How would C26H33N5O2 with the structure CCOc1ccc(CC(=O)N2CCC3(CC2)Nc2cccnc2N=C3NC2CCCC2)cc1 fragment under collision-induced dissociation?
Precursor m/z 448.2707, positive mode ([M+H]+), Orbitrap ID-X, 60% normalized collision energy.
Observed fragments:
218.1406 9 C11H16N5+
201.1138 15 C11H13N4+
184.0872 13 C11H10N3+
174.1028 100 C10H12N3+
172.0870 12 C10H10N3+
146.0712 12 C8H8N3+
135.0803 15 C9H11O+
107.0489 16 C7H7O+
